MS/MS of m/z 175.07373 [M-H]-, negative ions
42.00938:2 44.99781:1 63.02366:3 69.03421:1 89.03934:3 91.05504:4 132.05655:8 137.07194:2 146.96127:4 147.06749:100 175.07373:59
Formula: C7H8N6
Smiles: c12[nH]nc(-c3nn[nH]n3)c1CCC2
Instrument: Orbitrap ID-X
Collision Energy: 20% (normalized)
